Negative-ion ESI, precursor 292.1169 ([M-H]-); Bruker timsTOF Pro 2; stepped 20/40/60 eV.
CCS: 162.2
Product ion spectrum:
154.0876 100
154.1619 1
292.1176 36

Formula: C13H18F3NO3
Smiles: CC(CC(=O)N1CC2CCC1C(C(=O)O)C2)C(F)(F)F
